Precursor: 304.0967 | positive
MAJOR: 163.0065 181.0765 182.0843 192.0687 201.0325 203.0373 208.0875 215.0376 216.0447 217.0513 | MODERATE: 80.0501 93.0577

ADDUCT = [M+H]+
CANDIDATE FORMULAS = C14H14ClN5O (+2.4 ppm), C12H13N7OS (-2.7 ppm), C10H18N5O2PS (-8.1 ppm), C17H10FN5 (-8.6 ppm); 53 CHNOPSFCl formulas within 10 ppm
FORMULA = C14H14ClN5O
SMILES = COC1CN(c2cc(Cl)ccc2C#N)CC1c1c[nH]nn1
NAME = 4-chloro-2-[(3S,4S)-3-methoxy-4-(1H-1,2,3-triazol-4-yl)pyrrolidin-1-yl]benzonitrile
INSTRUMENT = Bruker timsTOF Pro 2
COLLISION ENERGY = 40 eV
CCS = 168.1
